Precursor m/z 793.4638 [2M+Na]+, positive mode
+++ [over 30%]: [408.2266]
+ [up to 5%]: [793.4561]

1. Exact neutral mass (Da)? 385.2365
2. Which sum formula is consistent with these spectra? C22H31N3O3
3. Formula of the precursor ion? C44H62N6NaO6+
4. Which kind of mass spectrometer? Bruker timsTOF Pro 2
5. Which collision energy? stepped 20/40/60 eV
6. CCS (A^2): 288.6
